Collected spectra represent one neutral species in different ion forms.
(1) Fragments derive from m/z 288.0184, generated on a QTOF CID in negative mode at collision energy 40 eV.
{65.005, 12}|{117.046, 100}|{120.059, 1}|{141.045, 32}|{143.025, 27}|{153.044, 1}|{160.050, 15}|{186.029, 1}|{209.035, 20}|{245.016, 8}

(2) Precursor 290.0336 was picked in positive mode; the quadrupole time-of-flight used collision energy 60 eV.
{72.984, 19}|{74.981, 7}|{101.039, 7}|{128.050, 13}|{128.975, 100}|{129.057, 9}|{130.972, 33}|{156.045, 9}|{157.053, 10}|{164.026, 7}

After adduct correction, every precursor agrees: 289.0257 from 288.0184 as [M-H]-; 289.0263 from 290.0336 as [M+H]+.
- Chemical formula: C13H8ClN3O3
- Assign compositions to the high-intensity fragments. from the [M+H]+ precursor, 157.053 C10H7NO+; 156.045 C10H6NO+; 128.975 C5H2ClO2+; 72.984 C3H2Cl+
- Structural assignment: O=C(Nc1cccc(-c2nnco2)c1)c1ccc(Cl)o1
